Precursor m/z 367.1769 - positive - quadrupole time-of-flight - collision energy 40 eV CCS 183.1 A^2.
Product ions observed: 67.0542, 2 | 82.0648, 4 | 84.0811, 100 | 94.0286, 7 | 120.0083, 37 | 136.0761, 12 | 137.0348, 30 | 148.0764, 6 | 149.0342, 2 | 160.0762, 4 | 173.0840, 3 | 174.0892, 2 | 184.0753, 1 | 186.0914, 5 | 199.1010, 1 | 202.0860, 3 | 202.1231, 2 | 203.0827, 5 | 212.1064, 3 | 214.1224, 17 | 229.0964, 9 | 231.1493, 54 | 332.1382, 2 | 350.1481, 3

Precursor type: [M+H]+. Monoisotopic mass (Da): 366.1692. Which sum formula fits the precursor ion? C20H23N4O3+. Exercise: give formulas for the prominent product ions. 231.1493 C14H19N2O+, 120.0083 C6H2NO2+, 84.0811 C5H10N+. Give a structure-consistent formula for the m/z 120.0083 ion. C6H2NO2+. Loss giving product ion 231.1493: C6H4N2O2. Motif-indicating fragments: 84.0811 = tetrahydropyridinium (piperidine type). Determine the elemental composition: C20H22N4O3. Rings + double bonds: 12. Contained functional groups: amide, methoxy, benzene ring, indole, piperidine. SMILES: COc1ccc2[nH]cc(C3CCN(C(=O)c4cc(C(N)=O)c[nH]4)CC3)c2c1.
